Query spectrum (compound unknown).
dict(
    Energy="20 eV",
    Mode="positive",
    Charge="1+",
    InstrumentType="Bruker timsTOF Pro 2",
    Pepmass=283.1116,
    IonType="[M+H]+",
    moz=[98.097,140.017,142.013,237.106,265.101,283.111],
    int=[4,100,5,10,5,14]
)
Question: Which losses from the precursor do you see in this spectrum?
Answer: H2O (water) to 265.101, CH2O2 (formic acid (or H2O + CO)) to 237.106
Question: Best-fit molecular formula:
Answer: C13H18N2O3S
Question: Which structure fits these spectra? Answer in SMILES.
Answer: c1(CCC(=O)NC2(C(=O)O)CCCCC2)nccs1
